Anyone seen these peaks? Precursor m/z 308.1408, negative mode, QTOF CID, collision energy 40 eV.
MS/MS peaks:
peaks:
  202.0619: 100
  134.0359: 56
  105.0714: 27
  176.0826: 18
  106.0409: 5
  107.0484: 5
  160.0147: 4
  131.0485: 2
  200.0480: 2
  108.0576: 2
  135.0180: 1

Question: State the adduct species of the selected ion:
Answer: [M-H]-
Question: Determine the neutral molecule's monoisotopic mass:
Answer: 309.1477
Question: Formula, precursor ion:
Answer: C18H18N3O2-
Question: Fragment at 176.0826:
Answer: C9H10N3O-
Question: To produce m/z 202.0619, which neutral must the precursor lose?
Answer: C8H10
Question: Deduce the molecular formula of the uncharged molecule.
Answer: C18H19N3O2
Question: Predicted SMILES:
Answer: Cc1ccccc1CC(=O)Nc1ccc(NC(=O)C2CC2)nc1
Question: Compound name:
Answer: N-{5-[2-(2-methylphenyl)acetamido]pyridin-2-yl}cyclopropanecarboxamide
